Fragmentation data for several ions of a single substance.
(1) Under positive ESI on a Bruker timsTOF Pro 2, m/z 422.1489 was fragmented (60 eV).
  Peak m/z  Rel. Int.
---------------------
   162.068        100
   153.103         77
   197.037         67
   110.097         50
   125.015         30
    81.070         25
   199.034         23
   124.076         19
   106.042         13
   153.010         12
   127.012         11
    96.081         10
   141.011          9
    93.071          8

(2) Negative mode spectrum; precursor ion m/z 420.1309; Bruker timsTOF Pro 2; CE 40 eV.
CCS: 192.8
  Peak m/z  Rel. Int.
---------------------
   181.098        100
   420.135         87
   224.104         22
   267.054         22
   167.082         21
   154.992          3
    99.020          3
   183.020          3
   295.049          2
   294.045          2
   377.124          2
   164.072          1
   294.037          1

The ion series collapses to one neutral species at 421.1416 from 422.1489 as [M+H]+; 421.1382 from 420.1309 as [M-H]-.
FORMULA	C20H24ClN3O5
FRAGMENTS	from the [M-H]- precursor, 267.054 C12H12ClN2O3-; 224.104 C10H14N3O3-; 181.098 C9H13N2O2-; 167.082 C8H11N2O2-; 154.992 C7H4ClO2-
NAME	N-[2-(8-chloro-2,3-dihydro-1,4-benzodioxin-6-yl)ethyl]-2-{2,4-dioxo-1,3-diazaspiro[4.5]decan-3-yl}acetamide
SMILES	O=C(CN1C(=O)NC2(CCCCC2)C1=O)NCCc1cc(Cl)c2c(c1)OCCO2
